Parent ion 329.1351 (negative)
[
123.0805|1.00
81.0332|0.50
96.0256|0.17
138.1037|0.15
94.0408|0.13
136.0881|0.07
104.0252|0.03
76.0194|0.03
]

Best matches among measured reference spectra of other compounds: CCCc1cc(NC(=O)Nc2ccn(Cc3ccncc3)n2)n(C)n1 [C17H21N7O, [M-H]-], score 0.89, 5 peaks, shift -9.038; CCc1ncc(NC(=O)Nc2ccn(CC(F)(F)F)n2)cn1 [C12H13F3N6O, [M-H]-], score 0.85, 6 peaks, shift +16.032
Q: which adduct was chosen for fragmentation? [M-H]-
Formula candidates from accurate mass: C20H20F2O2 (-2.3 ppm), C13H17F3N6O (+2.4 ppm), C11H23FN2O8 (-4.4 ppm); 57 CHNOPSFCl formulas within 10 ppm
Molecular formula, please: C13H17F3N6O
Best-matching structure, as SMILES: CCCc1cc(NC(=O)Nc2ccn(CC(F)(F)F)n2)n(C)n1
Instrument: Bruker timsTOF Pro 2
Which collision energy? 60 eV
Collision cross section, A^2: 183.2
